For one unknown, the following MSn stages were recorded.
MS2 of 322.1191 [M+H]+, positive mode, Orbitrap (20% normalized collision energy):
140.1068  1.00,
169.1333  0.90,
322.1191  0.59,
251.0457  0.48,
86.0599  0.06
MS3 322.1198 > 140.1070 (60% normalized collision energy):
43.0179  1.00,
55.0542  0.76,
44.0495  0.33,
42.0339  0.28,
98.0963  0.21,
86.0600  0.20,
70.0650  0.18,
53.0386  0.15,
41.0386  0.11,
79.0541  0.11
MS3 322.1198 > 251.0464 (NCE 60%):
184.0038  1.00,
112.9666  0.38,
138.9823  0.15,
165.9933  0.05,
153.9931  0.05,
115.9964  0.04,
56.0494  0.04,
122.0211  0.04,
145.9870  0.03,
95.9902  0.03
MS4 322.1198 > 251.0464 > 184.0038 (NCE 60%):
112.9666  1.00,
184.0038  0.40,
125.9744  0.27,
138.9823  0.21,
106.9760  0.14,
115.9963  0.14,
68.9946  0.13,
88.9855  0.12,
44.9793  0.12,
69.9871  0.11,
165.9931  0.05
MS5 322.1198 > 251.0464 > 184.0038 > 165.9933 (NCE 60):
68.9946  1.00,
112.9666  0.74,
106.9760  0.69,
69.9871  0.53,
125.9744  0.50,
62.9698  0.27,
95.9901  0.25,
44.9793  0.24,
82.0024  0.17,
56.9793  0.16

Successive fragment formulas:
C13H19F3N3OS+ -(C5H5F3N2S)-> C8H14NO+
C13H19F3N3OS+ -(C4H9N)-> C9H10F3N2OS+
Best-fit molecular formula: C13H18F3N3OS
SMILES: CC(=O)N1CCN(Cc2ncc(C(F)(F)F)s2)C(C)(C)C1
